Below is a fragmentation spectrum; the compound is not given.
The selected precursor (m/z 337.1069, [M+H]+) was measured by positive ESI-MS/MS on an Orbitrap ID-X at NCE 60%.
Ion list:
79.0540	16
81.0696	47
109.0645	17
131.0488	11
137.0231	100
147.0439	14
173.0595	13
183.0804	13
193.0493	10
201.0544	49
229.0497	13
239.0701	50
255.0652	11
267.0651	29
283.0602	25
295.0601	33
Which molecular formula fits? C20H16O5
Classification: Phenylpropanoids and polyketides > Isoflavonoids
Give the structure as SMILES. c1(-c2coc3cc(O)ccc3c2=O)ccc2c(c1O)C=CC(C)(C)O2
Proposed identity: Glabrone
